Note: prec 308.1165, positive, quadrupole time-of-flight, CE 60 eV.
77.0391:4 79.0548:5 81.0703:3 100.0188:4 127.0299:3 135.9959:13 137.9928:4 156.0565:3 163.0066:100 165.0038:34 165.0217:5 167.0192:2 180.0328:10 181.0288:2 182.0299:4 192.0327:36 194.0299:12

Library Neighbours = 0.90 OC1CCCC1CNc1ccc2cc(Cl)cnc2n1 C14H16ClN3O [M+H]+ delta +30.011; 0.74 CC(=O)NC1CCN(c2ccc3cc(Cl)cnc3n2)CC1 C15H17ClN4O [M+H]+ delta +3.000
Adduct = [M+H]+
Candidate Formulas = C7H20Cl2FN7O (+0.6 ppm), C15H18ClN3O2 (+1.5 ppm), C12H19ClFN3O3 (-2.2 ppm), C13H23ClNO3P (-3.9 ppm), C14H23Cl2NO2 (-4.4 ppm); 41 CHNOPSFCl formulas within 10 ppm
Formula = C15H18ClN3O2
Fragments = 192.0327 C9H7ClN3+, 180.0328 C8H7ClN3+, 165.0217 C8H6ClN2+, 163.0066 C8H4ClN2+, 79.0548 C6H7+
Smiles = C(CC1(O)CCOCC1)Nc1ccc2cc(Cl)cnc2n1
Name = 4-{2-[(6-chloro-1,8-naphthyridin-2-yl)amino]ethyl}oxan-4-ol
